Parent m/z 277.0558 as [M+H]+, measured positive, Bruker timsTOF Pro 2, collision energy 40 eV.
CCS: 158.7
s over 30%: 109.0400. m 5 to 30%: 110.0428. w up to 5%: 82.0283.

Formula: C12H9FN4OS
Fragments: 109.0400 C5H5N2O+
Rdbe: 10
Smiles: n1cc(C(=O)Nc2nc3ccc(F)cc3s2)cn1C
